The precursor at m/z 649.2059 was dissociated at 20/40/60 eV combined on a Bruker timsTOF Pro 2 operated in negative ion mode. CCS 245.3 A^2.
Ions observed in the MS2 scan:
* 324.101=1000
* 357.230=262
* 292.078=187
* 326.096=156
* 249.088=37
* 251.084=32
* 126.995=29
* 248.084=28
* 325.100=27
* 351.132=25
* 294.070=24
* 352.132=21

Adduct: [2M-H]-
Neutral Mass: 325.1081
Precursor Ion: C32H39Cl2N2O8-
Formula: C16H20ClNO4
Smiles: C(=O)(O)CCC1CCCN(C(=O)c2ccc(Cl)cc2OC)C1
